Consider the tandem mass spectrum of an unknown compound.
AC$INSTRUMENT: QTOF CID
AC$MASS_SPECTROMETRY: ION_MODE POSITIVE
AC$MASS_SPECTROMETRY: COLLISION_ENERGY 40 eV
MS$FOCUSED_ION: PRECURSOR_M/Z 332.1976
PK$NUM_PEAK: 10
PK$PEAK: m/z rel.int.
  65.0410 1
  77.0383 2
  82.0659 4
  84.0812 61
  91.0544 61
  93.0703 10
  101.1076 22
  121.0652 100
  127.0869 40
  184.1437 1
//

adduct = [M+H]+
formula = C18H25N3O3
smiles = C=CCNC(=O)NC1CCN(C(=O)Cc2ccccc2OC)CC1
